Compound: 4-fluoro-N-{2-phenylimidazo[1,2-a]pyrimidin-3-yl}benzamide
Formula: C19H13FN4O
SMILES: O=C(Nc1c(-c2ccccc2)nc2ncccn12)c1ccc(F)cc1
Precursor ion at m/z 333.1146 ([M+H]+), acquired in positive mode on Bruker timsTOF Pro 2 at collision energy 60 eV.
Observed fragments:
m/z	RelativeIntensity
95.0295	100
123.0256	72
80.0374	21
75.0233	10
131.0611	8
74.0156	8
182.0718	4
209.0830	3
104.0498	3
210.0902	3
184.0881	2
79.0295	2
Collision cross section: 177.9
